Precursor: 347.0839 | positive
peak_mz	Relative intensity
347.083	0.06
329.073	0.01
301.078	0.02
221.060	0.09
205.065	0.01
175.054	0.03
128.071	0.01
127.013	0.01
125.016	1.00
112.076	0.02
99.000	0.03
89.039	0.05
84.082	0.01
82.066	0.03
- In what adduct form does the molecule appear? [M+H]+
- MONOISOTOPIC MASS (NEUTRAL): 346.0754
- Elemental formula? C14H19ClN2O4S
- Notable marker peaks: 125.016 = chlorobenzyl
- Ring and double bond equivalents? 6
- SMILES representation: CN(Cc1cccc(Cl)c1)S(=O)(=O)N1CCC(C(=O)O)CC1
- Compound: 1-{[(3-chlorophenyl)methyl](methyl)sulfamoyl}piperidine-4-carboxylic acid
- Which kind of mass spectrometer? Bruker timsTOF Pro 2
- CE: 20/40/60 eV combined
- Collision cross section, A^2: 167.7
